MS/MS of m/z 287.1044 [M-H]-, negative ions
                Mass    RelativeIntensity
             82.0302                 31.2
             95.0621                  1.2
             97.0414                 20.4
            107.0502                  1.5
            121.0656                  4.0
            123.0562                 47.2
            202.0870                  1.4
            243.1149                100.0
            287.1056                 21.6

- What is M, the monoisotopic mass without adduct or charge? 288.1110
- Formula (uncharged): C15H16N2O4
- Give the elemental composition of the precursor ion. C15H15N2O4-
- Fragment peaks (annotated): 243.1149 C14H15N2O2-, 123.0562 C6H7N2O-, 121.0656 C8H9O-, 97.0414 C4H5N2O-, 82.0302 C4H4NO-
- Precursor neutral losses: CO2 (carbon dioxide) to 243.1149
- Assigned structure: c12cc(C)ccc1OCCN(Cc1nc(C(=O)O)co1)C2
- Instrument: Bruker timsTOF Pro 2
- CE: 20/40/60 eV combined
- Collision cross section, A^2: 171.3
